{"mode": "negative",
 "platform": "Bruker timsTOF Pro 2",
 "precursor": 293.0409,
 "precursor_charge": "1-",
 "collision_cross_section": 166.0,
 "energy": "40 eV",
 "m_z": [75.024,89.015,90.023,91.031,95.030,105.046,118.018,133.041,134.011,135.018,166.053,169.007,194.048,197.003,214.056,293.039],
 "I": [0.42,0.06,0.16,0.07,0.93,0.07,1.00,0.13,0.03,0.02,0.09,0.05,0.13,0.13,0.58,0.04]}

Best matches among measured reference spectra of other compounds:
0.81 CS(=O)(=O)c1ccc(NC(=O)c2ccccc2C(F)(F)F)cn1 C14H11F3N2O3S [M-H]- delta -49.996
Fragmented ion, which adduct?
[M-H]-
Formula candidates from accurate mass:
C13H8F6O (+0.8 ppm), C13H11FN2O3S (+2.5 ppm), C9H10F3N4O2P (-4.0 ppm), C9H15F4O2PS (+5.2 ppm), C12H14Cl2F2N2 (-6.9 ppm); 66 CHNOPSFCl formulas within 10 ppm
Determine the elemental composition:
C13H11FN2O3S
IHD?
9
Substructures:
amide, sulfone, benzene ring, pyridine, aryl fluoride
Canonical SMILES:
CS(=O)(=O)c1ccc(NC(=O)c2ccccc2F)cn1
